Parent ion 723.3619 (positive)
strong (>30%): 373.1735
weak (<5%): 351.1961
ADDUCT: [2M+Na]+
NEUTRAL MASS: 350.1855
FORMULA: C19H22N6O
FRAGMENTS: 373.1735 C19H22N6NaO+
INSTRUMENT: Bruker timsTOF Pro 2
COLLISION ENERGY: 60 eV
CCS: 251.5
